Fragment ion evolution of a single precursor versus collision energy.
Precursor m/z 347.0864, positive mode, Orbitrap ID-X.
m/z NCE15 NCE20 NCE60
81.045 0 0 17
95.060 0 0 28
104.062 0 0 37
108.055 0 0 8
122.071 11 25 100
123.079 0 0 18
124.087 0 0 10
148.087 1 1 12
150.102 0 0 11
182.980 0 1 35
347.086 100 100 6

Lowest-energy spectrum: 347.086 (C16H20BrN4+) on top. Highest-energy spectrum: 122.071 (C6H8N3+) on top.
- How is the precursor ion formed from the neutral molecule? [M+H]+
- Identify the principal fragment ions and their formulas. 182.980 C8H8Br+, 150.102 C8H12N3+, 148.087 C8H10N3+, 124.087 C6H10N3+, 123.079 C6H9N3+, 122.071 C6H8N3+, 104.062 C8H8+, 95.060 C5H7N2+
- Anyone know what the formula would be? C16H19BrN4
- Report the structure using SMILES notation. Brc1ccc(CCN2CCN(c3ccncn3)CC2)cc1
